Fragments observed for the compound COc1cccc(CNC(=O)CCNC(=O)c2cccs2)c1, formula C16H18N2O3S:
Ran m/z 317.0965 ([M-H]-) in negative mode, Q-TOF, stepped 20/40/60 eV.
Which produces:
intense:
273.087 317.099 [C16H17N2O3S-] 233.092 [C12H13N2O3-] 174.039
moderate:
271.068 [C15H13NO2S-] 176.034 272.092 273.093 96.047 244.056 242.049
faint:
142.083 270.043
